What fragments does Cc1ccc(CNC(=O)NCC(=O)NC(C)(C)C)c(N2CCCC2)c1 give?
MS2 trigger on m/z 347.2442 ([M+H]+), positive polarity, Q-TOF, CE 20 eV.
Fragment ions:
157.098 (3, C7H13N2O2+), 162.129 (17, C11H16N+), 174.129 (43, C12H16N+), 217.134 (100, C13H17N2O+), 347.244 (14, C19H31N4O2+)
Collision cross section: 191.4
